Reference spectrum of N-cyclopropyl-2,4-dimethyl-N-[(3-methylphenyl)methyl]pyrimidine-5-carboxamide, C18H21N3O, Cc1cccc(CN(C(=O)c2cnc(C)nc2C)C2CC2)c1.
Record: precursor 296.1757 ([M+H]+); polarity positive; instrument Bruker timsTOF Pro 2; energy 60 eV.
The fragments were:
{{105.070, 100}[C8H9+] {77.039, 49}[C6H5+] {79.054, 35}[C6H7+] {103.055, 33}[C8H7+] {94.029, 24}[C5H4NO+] {107.061, 19}[C6H7N2+] {80.050, 18}[C5H6N+] {108.069, 16}[C6H8N2+] {66.034, 9}[C4H4N+] {135.056, 8}[C7H7N2O+] {91.054, 7}[C7H7+] {117.070, 7}[C9H9+]}
